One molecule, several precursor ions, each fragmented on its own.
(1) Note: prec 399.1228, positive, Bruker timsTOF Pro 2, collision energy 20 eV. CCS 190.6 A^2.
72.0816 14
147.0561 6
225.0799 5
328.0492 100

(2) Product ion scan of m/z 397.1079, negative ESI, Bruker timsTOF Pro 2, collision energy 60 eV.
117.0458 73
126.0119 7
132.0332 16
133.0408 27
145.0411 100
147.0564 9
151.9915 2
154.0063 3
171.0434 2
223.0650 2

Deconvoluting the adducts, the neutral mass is 398.1155 from 399.1228 as [M+H]+, 398.1152 from 397.1079 as [M-H]-.
What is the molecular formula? C20H19ClN4O3. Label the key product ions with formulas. from the [M+H]+ precursor, 328.0492 C16H11ClN3O3+, 225.0799 C11H14ClN2O+, 147.0561 C8H7N2O+, 72.0816 C4H10N+. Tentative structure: O=C(Cn1c(=O)[nH]c2ccccc21)Nc1ccc(Cl)cc1C(=O)N1CCCC1.
